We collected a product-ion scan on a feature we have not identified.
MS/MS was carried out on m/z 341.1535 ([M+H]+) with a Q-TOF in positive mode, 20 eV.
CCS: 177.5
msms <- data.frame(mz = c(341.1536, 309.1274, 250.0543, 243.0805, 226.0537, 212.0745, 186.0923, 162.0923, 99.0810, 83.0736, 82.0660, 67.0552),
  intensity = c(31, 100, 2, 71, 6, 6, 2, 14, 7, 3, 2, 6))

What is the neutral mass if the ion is [M+H]+? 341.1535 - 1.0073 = 340.1462 Da.
Elemental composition C16H24N2O4S (+1.6 ppm, RDBE 6), picked from 58 formulas within 10 ppm.
Interpretation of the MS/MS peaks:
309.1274 C15H21N2O3S+, loss of methanol (CH4O)
243.0805 C10H15N2O3S+, loss of C6H10O
226.0537 C10H12NO3S+, loss of C6H13NO
212.0745 C10H14NO2S+, loss of C6H11NO2
162.0923 C10H12NO+, loss of C6H13NO3S
99.0810 C6H11O+, loss of C10H14N2O3S
83.0736 C5H9N+, loss of C11H16NO4S
67.0552 C5H7+, loss of C11H18N2O4S
Substructure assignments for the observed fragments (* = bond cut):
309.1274 *CC1CCC1NS(=O)(=O)c1cccc(C(=O)N(C)CC)c1
243.0805 *NS(=O)(=O)c1cccc(C(=O)N(C)CC)c1
226.0537 *S(=O)(=O)c1cccc(C(=O)N(C)CC)c1
212.0745 *c1cccc(S(=O)(=O)NC2CCC2*)c1
This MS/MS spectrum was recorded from c1c(C(=O)N(C)CC)cccc1S(=O)(=O)NC1CCC1COC, which has the formula C16H24N2O4S.
Stereoisomers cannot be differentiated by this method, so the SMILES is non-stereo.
